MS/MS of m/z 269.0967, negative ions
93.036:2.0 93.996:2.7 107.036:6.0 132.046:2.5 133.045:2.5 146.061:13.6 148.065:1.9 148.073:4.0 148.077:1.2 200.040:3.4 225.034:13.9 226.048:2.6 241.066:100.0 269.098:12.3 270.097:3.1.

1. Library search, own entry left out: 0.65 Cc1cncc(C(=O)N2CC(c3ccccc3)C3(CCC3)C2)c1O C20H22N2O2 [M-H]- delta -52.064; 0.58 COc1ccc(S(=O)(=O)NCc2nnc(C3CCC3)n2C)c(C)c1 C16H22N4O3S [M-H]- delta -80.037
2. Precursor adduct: [M-H]-
3. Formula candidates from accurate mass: C12H18N2O3S (+0.6 ppm), C20H14O (-1.8 ppm), C15H14F4 (+3.0 ppm), C10H15FN6S (-8.6 ppm); 29 CHNOPSFCl formulas within 10 ppm
4. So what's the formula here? C12H18N2O3S
5. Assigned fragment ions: 241.066 C10H13N2O3S-; 225.034 C9H9N2O3S-; 146.061 C9H8NO-
6. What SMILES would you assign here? CNS(=O)(=O)c1ccc(NC2CCC2)cc1OC
7. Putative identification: 4-(cyclobutylamino)-2-methoxy-N-methylbenzene-1-sulfonamide
8. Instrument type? Bruker timsTOF Pro 2
9. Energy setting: 20/40/60 eV combined
10. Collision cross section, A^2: 162.6
